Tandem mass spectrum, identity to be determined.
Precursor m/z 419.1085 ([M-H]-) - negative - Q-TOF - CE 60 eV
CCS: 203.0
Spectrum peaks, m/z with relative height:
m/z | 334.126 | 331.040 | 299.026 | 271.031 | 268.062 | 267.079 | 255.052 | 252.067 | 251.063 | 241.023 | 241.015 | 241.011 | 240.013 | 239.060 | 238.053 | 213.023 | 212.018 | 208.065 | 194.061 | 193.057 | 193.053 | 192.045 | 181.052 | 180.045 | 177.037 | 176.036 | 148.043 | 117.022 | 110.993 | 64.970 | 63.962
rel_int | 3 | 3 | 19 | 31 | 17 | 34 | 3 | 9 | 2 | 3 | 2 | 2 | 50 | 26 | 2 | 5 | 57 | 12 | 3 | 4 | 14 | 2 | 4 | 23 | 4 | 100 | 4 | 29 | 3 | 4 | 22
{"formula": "C20H21FN2O5S", "smiles": "c1ccc(C(=O)Nc2cc(C(=O)OC)ccc2F)cc1S(=O)(=O)NC1CCCC1"}
